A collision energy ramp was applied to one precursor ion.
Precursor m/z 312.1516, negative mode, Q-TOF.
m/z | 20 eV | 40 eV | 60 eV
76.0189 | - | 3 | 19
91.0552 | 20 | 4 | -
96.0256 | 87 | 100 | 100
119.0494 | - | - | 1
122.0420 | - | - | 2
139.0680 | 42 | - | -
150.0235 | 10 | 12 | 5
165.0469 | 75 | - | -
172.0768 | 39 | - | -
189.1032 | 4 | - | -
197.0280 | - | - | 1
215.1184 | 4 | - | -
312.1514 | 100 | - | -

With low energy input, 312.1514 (C18H19FN3O-) is the prominent product ion; with high energy input, 96.0256 (C5H3FN-) is.
How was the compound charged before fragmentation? [M-H]-. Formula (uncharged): C18H20FN3O. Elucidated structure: CC(NC(=O)NCC1CC1c1ccccc1)c1cncc(F)c1.
